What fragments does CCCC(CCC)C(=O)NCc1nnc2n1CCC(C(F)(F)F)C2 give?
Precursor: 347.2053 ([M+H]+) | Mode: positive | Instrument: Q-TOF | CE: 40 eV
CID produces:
dominant: 204.075; 192.075; 221.101; 347.206
minor: 275.112; 172.069; 150.053
